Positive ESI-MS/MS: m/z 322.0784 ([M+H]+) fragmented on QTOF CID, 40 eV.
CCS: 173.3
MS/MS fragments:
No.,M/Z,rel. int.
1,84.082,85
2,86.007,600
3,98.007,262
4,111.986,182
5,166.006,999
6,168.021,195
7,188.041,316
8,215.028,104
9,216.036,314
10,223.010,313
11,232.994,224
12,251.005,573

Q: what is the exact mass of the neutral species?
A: 321.0703
Q: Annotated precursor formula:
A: C15H17ClN3OS+
Q: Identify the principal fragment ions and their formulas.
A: 251.005 C11H8ClN2OS+, 232.994 C11H6ClN2S+, 223.010 C10H8ClN2S+, 188.041 C10H8N2S+, 168.021 C8H7ClNO+, 166.006 C8H5ClNO+, 98.007 C4H4NS+, 86.007 C3H4NS+
Q: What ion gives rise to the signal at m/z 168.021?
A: C8H7ClNO+
Q: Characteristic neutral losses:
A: C4H9N (pyrrolidine) to 251.005
Q: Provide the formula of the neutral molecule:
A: C15H16ClN3OS
Q: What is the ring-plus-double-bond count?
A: 9
Q: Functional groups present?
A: amide, aniline nitrogen, benzene ring, pyrrolidine, thiazole, aryl chloride
Q: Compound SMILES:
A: O=C(c1cc(Cl)ccc1NCc1nccs1)N1CCCC1
Q: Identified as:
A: 4-chloro-2-(pyrrolidine-1-carbonyl)-N-[(1,3-thiazol-2-yl)methyl]aniline
